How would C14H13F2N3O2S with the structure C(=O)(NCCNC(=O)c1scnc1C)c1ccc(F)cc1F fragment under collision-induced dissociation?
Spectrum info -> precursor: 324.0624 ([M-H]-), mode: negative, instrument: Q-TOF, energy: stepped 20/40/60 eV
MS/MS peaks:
{70.997, 20},
{93.015, 9},
{98.007, 13},
{113.021, 3},
{134.040, 3},
{135.036, 3},
{205.041, 100},
{210.033, 3},
{225.048, 2},
{324.062, 18}
Ion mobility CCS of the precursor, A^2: 170.8
